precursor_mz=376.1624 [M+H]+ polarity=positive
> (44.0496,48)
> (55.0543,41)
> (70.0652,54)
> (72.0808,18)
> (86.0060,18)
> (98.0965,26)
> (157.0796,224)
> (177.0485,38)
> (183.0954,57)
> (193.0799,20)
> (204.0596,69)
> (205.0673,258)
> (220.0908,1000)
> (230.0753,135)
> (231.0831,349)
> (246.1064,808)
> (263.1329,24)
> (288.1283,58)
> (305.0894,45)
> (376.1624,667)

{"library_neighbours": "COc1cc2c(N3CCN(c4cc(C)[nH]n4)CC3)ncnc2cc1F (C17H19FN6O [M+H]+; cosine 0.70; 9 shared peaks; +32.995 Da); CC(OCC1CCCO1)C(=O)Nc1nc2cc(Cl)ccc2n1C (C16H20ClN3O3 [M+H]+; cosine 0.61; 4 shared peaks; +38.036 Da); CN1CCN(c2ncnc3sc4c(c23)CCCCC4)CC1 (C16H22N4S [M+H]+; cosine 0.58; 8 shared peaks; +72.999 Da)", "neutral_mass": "375.1551", "formula": "C18H25N5S2", "precursor_ion": "C18H26N5S2+", "fragments": "246.1064 C13H16N3S+; 231.0831 C12H13N3S+; 220.0908 C11H14N3S+", "smiles": "CC(C)c1cc2c(N3CCN(C4=NCC(C)(C)S4)CC3)ncnc2s1", "name": "MI-3", "instrument": "Orbitrap ID-X", "collision_energy": "merged NCE 20/45/60"}
